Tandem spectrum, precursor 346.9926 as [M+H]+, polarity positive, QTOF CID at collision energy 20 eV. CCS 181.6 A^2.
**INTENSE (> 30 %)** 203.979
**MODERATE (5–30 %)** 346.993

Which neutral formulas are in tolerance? C11H3FN8OS2 (-0.6 ppm), C12H11ClN2O4S2 (+1.3 ppm), C9H10F3N2O3PS2 (+8.9 ppm), C14H7Cl2F3N2O (-9.9 ppm); 134 CHNOPSFCl formulas within 10 ppm. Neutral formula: C12H11ClN2O4S2. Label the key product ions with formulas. 203.979 C6H6NO3S2+. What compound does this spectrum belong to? N-(4-chloro-2-hydroxyphenyl)-4-(methylsulfamoyl)thiophene-2-carboxamide. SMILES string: CNS(=O)(=O)c1csc(C(=O)Nc2ccc(Cl)cc2O)c1.
